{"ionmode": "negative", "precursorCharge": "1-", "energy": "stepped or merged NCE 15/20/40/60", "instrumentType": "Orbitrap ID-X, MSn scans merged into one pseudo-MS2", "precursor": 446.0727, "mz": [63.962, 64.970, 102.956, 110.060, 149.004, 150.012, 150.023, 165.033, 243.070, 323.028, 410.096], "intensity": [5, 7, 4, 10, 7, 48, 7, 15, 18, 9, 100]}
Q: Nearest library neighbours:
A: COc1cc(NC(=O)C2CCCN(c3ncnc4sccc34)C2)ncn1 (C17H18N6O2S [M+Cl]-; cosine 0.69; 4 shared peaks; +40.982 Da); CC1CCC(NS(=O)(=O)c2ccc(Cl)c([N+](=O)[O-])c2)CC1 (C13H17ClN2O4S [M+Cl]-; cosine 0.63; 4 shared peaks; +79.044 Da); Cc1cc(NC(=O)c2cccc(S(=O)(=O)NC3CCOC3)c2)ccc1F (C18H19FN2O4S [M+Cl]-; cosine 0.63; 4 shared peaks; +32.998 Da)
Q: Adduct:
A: [M+Cl]-
Q: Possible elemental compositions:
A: C16H21N5O4S2 (-0.5 ppm), C15H29Cl2F2NOS2 (-0.7 ppm), C10H18ClF4N7O4 (-2.9 ppm); 107 CHNOPSFCl formulas within 5 ppm
Q: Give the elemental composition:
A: C16H21N5O4S2
Q: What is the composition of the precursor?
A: C16H21ClN5O4S2-
Q: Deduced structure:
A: O=C(Nc1cccc2nsnc12)C1CCN(S(=O)(=O)N2CCOCC2)CC1
Q: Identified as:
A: N-(2,1,3-BENZOTHIADIAZOL-4-YL)-1-(MORPHOLINE-4-SULFONYL)PIPERIDINE-4-CARBOXAMIDE
